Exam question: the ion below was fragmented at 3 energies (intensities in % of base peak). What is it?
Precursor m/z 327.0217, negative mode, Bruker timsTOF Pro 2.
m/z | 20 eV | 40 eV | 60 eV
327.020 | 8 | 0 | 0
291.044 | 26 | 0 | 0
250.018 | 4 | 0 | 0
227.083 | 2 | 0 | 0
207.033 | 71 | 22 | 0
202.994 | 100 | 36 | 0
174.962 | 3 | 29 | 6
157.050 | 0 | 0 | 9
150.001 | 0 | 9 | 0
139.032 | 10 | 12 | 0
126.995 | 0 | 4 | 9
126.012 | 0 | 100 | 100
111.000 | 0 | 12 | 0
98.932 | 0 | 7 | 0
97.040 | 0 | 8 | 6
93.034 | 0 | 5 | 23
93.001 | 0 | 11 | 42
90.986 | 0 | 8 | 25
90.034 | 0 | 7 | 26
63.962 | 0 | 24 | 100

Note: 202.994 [C8H8ClO2S-] is the top peak at low CE, replaced by 63.962 [O2S-] once the energy is high.
Q: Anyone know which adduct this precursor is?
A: [M-H]-
Q: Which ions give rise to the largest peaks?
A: 291.044 C13H11N2O4S-, 202.994 C8H8ClO2S-, 174.962 C6H4ClO2S-, 111.000 C6H4Cl-, 93.001 C2H5O2S-, 90.986 C2H3O2S-, 63.962 O2S-
Q: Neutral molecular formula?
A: C13H13ClN2O4S
Q: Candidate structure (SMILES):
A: Cc1cc(NC(=O)C(C)S(=O)(=O)c2ccccc2Cl)on1
